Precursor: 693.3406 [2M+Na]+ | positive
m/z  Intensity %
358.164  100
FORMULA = C19H21N5O
INSTRUMENT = Bruker timsTOF Pro 2
COLLISION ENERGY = 20/40/60 eV combined
CCS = 259.5
